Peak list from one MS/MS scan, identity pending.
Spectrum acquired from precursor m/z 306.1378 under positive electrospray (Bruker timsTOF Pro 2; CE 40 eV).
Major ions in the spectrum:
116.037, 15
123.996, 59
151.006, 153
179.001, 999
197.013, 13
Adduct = [M+H]+
Neutral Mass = 305.1295
Formula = C16H20ClN3O
Smiles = CCCC1(CNC(=O)c2cc3cc(Cl)ccn3n2)CCC1
Name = 5-chloro-N-[(1-propylcyclobutyl)methyl]pyrazolo[1,5-a]pyridine-2-carboxamide
